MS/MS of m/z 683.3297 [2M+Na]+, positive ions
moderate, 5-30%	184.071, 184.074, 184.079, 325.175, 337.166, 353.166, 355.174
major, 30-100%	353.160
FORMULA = C17H22N4O3
FRAGMENTS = 184.074 C10H11NNaO+
RDBE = 9
SMILES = CC(C)Cn1ncnc1CN1CCOc2ccccc2C1C(=O)O
INSTRUMENT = Bruker timsTOF Pro 2
COLLISION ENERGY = 40 eV
CCS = 257.6
